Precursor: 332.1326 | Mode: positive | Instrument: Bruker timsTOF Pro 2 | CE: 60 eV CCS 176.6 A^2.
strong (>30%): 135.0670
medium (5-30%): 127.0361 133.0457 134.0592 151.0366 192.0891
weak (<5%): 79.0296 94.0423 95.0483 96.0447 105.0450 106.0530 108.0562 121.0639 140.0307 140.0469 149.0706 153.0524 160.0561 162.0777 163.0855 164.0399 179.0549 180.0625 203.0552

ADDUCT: [M+H]+
NEUTRAL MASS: 331.1245
FORMULA: C16H15F2N5O
PRECURSOR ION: C16H16F2N5O+
GROUPS: alcohol, benzene ring, pyrrolidine, aryl fluoride
SMILES: Cc1nnc2ccc(N3CC(O)CC3c3ccc(F)c(F)c3)nn12
